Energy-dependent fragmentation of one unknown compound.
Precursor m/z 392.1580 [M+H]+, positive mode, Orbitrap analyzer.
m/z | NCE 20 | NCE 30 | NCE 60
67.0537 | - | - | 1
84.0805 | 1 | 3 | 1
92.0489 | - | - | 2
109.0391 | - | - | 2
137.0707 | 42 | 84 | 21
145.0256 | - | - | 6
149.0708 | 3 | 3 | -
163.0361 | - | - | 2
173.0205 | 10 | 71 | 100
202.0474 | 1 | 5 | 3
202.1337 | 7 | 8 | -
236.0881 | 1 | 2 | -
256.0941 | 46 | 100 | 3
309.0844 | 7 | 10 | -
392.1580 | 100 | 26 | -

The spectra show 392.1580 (C20H21F3N3O2+) as the strongest signal at low energy, with 173.0205 (C8H4F3O+) taking its place at high energy.
Question: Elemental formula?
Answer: C20H20F3N3O2
Question: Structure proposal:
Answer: C1CN(C(=O)c2cccc(C(F)(F)F)c2)CCC1n1nc(C2CC2)ccc1=O
